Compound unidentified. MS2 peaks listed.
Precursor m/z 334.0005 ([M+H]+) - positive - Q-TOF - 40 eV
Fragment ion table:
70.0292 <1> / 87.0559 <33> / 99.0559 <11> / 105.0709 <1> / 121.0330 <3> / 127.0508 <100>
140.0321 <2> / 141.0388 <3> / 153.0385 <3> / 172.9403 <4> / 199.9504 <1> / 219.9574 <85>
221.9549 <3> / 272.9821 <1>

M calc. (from [M+H]+): 334.0005 - 1.0073 = 332.9932 Da
Allowing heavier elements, C11H10BrF2N3O2 fits at +2.3 ppm (RDBE 7).
Going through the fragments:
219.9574 C7H5BrF2N+, loss of C4H6N2O2
141.0388 C7H5F2N+, loss of C4H6BrN2O2
127.0508 C5H7N2O2+, loss of C6H4BrF2N
99.0559 C4H7N2O+, loss of C7H4BrF2NO
87.0559 C3H7N2O+, loss of C8H4BrF2NO
Matched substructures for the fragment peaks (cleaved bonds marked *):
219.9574 *CNc1cc(Br)c(F)cc1F
141.0388 *CNc1cc(*)c(F)cc1F
127.0508 *CC(=O)N1CCNC1=O
87.0559 *N1CCNC1=O
Taken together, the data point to O=C(CNc1cc(Br)c(F)cc1F)N1CCNC1=O (C11H10BrF2N3O2).
